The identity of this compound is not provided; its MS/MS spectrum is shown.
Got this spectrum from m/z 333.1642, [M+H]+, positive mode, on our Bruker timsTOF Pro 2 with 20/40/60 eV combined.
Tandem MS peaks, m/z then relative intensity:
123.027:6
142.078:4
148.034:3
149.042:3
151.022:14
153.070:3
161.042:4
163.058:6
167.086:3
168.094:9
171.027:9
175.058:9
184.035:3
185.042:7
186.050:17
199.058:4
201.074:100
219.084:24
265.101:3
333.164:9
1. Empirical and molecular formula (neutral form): C18H24N2O2S
2. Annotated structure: Cc1ccc(SC2CCCC2)c(C(=O)N2CCC(C(N)=O)C2)c1
